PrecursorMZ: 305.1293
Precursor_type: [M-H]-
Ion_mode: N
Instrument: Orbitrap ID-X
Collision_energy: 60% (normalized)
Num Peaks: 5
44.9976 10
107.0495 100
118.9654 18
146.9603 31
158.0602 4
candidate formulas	C19H18N2O2 (-0.8 ppm), C10H20FN6O2P (-1.2 ppm), C11H20ClFN6O (-1.8 ppm), C12H18N8S (-3.1 ppm); 18 CHNOPSFCl formulas within 5 ppm
formula	C19H18N2O2
